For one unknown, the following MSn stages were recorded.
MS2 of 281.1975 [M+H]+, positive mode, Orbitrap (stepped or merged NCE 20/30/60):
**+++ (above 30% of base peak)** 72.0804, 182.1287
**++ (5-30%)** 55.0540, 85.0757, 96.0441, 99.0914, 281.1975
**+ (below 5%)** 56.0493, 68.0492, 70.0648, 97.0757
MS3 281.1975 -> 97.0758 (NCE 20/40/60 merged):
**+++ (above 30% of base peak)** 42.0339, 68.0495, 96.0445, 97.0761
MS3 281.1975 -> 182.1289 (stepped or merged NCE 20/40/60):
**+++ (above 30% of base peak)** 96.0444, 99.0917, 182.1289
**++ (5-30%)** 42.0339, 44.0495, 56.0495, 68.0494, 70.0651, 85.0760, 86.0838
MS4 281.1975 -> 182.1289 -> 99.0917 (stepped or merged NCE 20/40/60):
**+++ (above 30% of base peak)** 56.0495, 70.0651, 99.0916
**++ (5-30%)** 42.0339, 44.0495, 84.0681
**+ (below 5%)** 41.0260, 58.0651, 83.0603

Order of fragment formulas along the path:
C14H25N4O2+ -(C9H16N2O2)-> C5H9N2+
C14H25N4O2+ -(C5H9NO)-> C9H16N3O+ -(C4H5NO)-> C5H11N2+
Elemental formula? C14H24N4O2. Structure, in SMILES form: Cc1cc(CN2CCN(C(=O)C(N)C(C)C)CC2)on1.
